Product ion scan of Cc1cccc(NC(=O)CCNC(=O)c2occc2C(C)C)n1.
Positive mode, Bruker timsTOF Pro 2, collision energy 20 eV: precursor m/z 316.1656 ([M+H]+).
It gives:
+++ [> 30 %]	109.0764,163.0873,166.0870,208.0975,316.1663
++ [5–30 %]	137.0601
+ [≤ 5 %]	145.0758
CCS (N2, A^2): 176.3
